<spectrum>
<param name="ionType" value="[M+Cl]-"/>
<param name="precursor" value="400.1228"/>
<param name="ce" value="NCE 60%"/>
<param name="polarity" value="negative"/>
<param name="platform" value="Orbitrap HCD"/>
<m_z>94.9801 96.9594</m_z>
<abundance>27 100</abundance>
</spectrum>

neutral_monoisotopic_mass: 365.1540
Candidate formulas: C21H20FN3O2 (-1.5 ppm), C12H22F2N7O2P (-1.8 ppm), C10H25F2N5O5S (-2.9 ppm), C12H23N5O8 (-3.5 ppm), C18H21F2N3O3 (-4.7 ppm); 34 CHNOPSFCl formulas within 5 ppm
Proposed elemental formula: C21H20FN3O2
